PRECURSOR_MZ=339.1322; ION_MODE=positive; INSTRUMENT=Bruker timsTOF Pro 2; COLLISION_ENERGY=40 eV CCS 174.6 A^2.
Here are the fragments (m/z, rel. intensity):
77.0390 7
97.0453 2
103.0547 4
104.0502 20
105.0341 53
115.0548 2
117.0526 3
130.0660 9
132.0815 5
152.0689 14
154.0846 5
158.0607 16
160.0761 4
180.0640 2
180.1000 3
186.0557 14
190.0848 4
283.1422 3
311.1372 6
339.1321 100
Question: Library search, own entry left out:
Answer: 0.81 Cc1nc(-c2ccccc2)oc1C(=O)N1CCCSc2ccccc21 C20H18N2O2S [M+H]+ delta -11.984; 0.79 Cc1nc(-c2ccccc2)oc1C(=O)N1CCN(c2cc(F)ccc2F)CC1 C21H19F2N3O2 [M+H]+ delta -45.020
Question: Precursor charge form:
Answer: [M+H]+
Question: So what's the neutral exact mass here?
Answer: 338.1242
Question: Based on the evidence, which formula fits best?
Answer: C17H17F3N2O2
Question: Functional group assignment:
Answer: amide; benzene ring; piperidine; trifluoromethyl
Question: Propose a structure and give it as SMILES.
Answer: Cc1nc(-c2ccccc2)oc1C(=O)N1CCCC(C(F)(F)F)C1
